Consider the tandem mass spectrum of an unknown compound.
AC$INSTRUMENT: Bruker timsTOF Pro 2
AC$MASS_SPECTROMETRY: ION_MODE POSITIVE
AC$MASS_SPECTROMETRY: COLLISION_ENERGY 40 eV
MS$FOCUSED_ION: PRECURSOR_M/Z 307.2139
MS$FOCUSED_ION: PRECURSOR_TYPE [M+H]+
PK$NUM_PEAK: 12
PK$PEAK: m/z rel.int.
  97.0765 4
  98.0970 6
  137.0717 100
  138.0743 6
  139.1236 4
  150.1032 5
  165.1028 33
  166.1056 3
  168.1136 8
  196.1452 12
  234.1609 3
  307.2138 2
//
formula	C16H26N4O2
groups	amide, pyrazole
smiles	CCn1nc(C(C)C)cc1C(=O)N(C)C1(C(N)=O)CCCC1
name	N-(1-carbamoylcyclopentyl)-1-ethyl-N-methyl-3-(propan-2-yl)-1H-pyrazole-5-carboxamide
